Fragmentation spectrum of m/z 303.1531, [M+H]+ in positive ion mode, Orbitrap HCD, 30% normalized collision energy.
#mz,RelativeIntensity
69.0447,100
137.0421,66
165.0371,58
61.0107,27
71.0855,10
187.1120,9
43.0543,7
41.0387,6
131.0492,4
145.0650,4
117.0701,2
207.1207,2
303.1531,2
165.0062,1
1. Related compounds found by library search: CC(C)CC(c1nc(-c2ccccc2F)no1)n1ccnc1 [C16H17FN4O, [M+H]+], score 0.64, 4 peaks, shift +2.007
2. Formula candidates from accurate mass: C12H25F2O4P (-0.1 ppm), C17H22N2OS (+1.8 ppm), C15H27O2PS (-3.7 ppm); 17 CHNOPSFCl formulas within 5 ppm
3. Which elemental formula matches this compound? C17H22N2OS
4. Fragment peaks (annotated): 187.1120 C13H15O+; 165.0371 C9H9OS+; 137.0421 C8H9S+; 71.0855 C5H11+; 69.0447 C3H5N2+
5. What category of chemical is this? Benzenoids / Phenol ethers
6. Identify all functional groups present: thioether; benzene ring; imidazole
7. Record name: Neticonazole
8. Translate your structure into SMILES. CCCCCOc1ccccc1C(=CSC)n1ccnc1
